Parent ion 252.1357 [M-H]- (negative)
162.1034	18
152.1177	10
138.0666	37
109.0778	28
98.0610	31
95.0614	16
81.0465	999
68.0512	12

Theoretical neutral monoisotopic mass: 253.1426
Formula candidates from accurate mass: C12H19N3O3 (+1.3 ppm), C10H21F2N3S (+2.2 ppm), C7H20ClN7O (+4.7 ppm), C12H22ClF2N (+8.3 ppm), C10H16FN7 (-8.5 ppm); 9 CHNOPSFCl formulas within 10 ppm
Which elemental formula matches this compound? C12H19N3O3
Fragment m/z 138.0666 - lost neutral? C6H10O2
Count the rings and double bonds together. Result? 5
Annotated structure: CCCN(CC(=O)O)C(=O)c1cc(C)nn1CC
MS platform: Bruker timsTOF Pro 2
CE: 40 eV
Collision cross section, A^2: 163.5
